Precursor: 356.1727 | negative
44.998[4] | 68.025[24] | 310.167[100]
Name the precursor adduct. [M+HCOO]-
What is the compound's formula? C17H21N5O
What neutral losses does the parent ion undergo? CH2O2 (formic acid from the adduct) to 310.167
Output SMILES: CC(C)C(Cn1ccnn1)NC(=O)Cn1ccc2ccccc21
MS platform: Orbitrap ID-X
CE: 20% (normalized)
